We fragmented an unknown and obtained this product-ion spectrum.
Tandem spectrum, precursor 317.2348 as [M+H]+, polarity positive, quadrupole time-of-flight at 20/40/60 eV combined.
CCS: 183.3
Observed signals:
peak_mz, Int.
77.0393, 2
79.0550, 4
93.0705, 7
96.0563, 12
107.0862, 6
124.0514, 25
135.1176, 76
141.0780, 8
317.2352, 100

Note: [M+H]+ assumed; M = 317.2348 - 1.0073 = 316.2275 Da.
Against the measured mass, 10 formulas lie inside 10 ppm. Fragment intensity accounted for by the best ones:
C15H29FN4O2 +0.2 ppm, 80%
C18H28N4O +3.8 ppm, 100%
C15H32N4OS -6.8 ppm, 80%
Going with C18H28N4O here - most fragments fit it, +3.8 ppm off, RDBE 7.
Peak-by-peak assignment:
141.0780 C5H9N4O+, loss of C13H20
135.1176 C10H15+, loss of C8H14N4O
124.0514 C5H6N3O+, loss of C13H23N
107.0862 C8H11+, loss of C10H18N4O
96.0563 C4H6N3+, loss of C14H23NO
93.0705 C7H9+, loss of C11H20N4O
79.0550 C6H7+, loss of C12H22N4O
Annotated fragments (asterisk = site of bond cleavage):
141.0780 *NC(=O)CCc1nnc[nH]1
135.1176 *C12CC3CC(CC(C3)C1)C2
124.0514 *C(=O)CCc1nnc[nH]1
96.0563 *CCc1nnc[nH]1
It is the C18H28N4O compound drawn as CCC(NC(=O)CCc1nnc[nH]1)C12CC3CC(CC(C3)C1)C2.
Stereochemistry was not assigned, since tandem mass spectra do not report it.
